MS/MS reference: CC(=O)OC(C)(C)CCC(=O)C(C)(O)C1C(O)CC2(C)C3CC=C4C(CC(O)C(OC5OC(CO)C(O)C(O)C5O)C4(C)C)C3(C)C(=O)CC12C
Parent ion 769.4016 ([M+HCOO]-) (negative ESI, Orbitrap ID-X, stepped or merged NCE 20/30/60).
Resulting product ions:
  161.0451:37 [C6H9O5-]
  113.0241:27 [C5H5O3-]
  101.0240:49 [C4H5O3-]
  85.0292:52 [C4H5O2-]
  83.0137:20 [C4H3O2-]
  71.0135:79 [C3H3O2-]
  59.0135:100 [C2H3O2-]
